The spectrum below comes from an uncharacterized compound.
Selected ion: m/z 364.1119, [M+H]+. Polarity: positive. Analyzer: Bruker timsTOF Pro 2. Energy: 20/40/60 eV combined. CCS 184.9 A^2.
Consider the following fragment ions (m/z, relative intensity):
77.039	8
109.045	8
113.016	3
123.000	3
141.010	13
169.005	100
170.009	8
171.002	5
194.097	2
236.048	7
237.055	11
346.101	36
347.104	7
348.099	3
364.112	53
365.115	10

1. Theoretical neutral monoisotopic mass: 363.1037
2. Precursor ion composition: C19H20ClFNO3+
3. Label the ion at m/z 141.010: C7H6ClO+
4. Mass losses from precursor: H2O (water) to 346.101
5. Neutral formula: C19H19ClFNO3
6. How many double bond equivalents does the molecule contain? 10
7. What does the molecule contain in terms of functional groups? carboxylic acid, alcohol, tertiary amine, benzene ring, pyrrolidine, aryl fluoride, aryl chloride
8. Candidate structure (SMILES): O=C(O)c1ccc(Cl)c(CN2CCC(O)(Cc3ccc(F)cc3)C2)c1
